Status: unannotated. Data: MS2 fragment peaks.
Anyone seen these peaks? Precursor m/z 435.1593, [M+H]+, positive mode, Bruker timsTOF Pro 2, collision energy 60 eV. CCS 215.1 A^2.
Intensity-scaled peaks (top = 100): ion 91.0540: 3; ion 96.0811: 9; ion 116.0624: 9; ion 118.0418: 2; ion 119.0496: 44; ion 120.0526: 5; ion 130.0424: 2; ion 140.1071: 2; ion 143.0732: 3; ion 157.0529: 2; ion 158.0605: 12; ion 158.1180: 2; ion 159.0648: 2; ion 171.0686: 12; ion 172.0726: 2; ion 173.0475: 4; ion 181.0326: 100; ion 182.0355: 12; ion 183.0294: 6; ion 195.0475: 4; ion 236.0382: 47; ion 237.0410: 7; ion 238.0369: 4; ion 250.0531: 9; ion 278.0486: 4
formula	C21H26N2O6S
smiles	CS(=O)(=O)c1ccc(-c2cnc(CCC(=O)N3CCCC(CCC(=O)O)C3)o2)cc1
